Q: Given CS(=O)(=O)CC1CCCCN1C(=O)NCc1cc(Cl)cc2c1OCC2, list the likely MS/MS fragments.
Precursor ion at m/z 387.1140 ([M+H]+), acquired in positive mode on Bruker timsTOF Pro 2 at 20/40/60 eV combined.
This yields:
# Peak m/z,Abund,Ion
387.1145,42,C17H24ClN2O4S+
178.0905,1000,C7H16NO2S+
167.0262,336,C9H8ClO+
139.0315,94,C8H8Cl+
103.0549,39,C8H7+
98.0972,31,C6H12N+
95.0168,26,C2H7O2S+
84.0815,281,C5H10N+
CCS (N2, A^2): 185.1
